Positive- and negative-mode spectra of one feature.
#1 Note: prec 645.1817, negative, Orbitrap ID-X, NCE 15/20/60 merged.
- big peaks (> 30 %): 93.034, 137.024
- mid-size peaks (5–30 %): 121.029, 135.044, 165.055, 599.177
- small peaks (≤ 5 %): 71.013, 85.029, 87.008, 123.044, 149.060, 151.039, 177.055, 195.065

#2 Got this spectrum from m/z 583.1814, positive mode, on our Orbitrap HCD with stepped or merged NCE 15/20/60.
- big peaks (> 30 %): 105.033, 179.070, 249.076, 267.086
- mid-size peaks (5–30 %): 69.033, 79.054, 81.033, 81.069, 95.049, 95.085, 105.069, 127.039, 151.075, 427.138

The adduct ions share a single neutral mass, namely 600.1835 from 645.1817 as [M+HCOO]-, 600.1847 from 583.1814 as [M+H-H2O]+.
Formula	C30H32O13
Fragments	from the [M+HCOO]- precursor, 165.055 C9H9O3-, 137.024 C7H5O3-, 135.044 C8H7O2-, 121.029 C7H5O2-, 93.034 C6H5O-
Class	Lipids and lipid-like molecules > Prenol lipids
Name	Benzoyloxypaeoniflorin
Smiles	CC12CC3(O)OC(O1)C1(COC(=O)c4ccc(O)cc4)C3CC21OC1OC(COC(=O)c2ccccc2)C(O)C(O)C1O
Reported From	Paeonia suffruticosa, Paeonia delavayi
